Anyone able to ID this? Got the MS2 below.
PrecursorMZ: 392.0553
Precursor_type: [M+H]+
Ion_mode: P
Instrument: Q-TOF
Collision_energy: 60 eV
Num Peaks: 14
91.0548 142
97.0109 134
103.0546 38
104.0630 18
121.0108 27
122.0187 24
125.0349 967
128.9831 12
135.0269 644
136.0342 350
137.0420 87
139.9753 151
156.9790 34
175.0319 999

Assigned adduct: [M+H]+. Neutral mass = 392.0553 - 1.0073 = 391.0480 Da.
My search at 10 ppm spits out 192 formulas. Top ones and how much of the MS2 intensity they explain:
C14H7F2N7O5 +0.9 ppm, 100%
C10H12F3N3O10 +1.4 ppm, 100%
C14H15F2N3O4S2 +2.1 ppm, 100%
Equal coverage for C14H15F2N3O4S2 and C14H7F2N7O5 in the MS/MS; the formula we report is C14H15F2N3O4S2 (+2.1 ppm, RDBE 8).
Subformula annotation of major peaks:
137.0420 C8H9S+, loss of C6H7F2N3O4S
135.0269 C8H7S+, loss of C6H9F2N3O4S
125.0349 C5H5N2O2+, loss of C9H11F2NO2S2
97.0109 C5H5S+, loss of C9H11F2N3O4S
Likely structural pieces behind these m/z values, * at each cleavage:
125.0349 *Oc1cc(C(*)=O)nn1C
Structure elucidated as CC1CC(NC(=O)c2cc(OC(F)F)n(C)n2)c2ccsc2S1(=O)=O; its formula is C14H15F2N3O4S2.
Closely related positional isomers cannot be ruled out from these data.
